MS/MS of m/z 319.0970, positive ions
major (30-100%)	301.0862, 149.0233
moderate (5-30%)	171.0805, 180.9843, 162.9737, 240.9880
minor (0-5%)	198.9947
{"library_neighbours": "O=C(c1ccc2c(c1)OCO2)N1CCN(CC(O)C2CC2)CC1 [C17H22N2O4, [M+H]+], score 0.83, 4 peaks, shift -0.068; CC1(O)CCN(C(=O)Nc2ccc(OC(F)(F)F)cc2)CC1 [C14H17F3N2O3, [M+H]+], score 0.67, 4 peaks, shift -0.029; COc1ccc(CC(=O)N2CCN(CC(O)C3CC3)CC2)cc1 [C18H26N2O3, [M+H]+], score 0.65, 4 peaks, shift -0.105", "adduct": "[M+H]+", "candidate_formulas": "C10H23O7PS (-1.5 ppm), C20H14O4 (+1.6 ppm), C13H11F5N4 (-2.1 ppm), C15H15ClN4O2 (+4.3 ppm), C10H20F2N2O3S2 (+4.3 ppm); 37 CHNOPSFCl formulas within 5 ppm", "formula": "C20H14O4", "fragments": "301.0862 C20H13O3+; 171.0805 C12H11O+; 149.0233 C8H5O3+", "class": "Benzene and substituted derivatives / Benzophenones", "smiles": "O=C(O)c1ccccc1C(=O)c1ccc(O)c(-c2ccccc2)c1", "name": "Fendizoic acid", "instrument": "Orbitrap ID-X", "collision_energy": "NCE 20"}
